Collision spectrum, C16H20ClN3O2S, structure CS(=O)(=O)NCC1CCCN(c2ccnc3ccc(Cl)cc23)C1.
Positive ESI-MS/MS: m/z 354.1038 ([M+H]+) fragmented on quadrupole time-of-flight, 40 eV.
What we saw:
179.0375/123;191.0375/191;205.0525/89;245.0846/904;274.1110/118;354.1045/1000
Ion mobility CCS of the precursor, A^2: 175.4
